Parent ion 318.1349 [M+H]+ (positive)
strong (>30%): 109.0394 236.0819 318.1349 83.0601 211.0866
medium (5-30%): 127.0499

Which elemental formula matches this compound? C18H15N5O. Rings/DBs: 14. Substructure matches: amide, benzene ring, imidazole, pyrazole. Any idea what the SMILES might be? Cn1ccc(C(=O)Nc2ccc(-c3nc4ccccc4[nH]3)cc2)n1. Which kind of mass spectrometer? Orbitrap ID-X. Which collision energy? 45% (normalized).
